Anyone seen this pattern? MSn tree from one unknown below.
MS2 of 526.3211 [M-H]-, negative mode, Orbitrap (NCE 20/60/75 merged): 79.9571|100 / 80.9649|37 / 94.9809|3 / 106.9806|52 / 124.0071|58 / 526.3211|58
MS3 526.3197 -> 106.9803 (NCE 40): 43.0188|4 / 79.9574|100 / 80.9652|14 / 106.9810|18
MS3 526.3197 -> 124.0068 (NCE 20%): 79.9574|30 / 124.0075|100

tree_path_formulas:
C28H48NO6S- -(C26H45NO3)-> C2H3O3S-
C28H48NO6S- -(C26H42O3)-> C2H6NO3S-
Which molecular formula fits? C28H49NO6S
Compound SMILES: CCC1C(O)C2C3CCC(C(C)CCC(=O)NCCS(=O)(=O)O)C3(C)CCC2C2(C)CCC(O)CC12
Exam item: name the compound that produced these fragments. Tauro-Obeticholic acid
